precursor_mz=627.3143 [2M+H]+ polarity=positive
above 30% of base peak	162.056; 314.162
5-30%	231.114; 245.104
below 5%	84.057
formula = C16H19N5O2
fragments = 314.162 C16H20N5O2+, 231.114 C13H15N2O2+, 162.056 C9H8NO2+
smiles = CNC(=O)c1cccc(C(=O)N2CCCC2c2nncn2C)c1
instrument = Bruker timsTOF Pro 2
collision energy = stepped 20/40/60 eV
ccs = 230.6
